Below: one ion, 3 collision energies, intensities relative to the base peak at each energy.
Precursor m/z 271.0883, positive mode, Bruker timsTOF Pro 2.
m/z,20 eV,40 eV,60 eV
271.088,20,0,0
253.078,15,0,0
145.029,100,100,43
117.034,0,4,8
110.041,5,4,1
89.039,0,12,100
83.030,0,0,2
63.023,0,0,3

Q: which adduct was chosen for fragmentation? [M+H]+. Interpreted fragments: 253.078 C15H10FN2O+, 145.029 C9H5O2+. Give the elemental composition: C15H11FN2O2. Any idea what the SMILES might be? O=C(NCc1ncccc1F)c1coc2ccccc12.
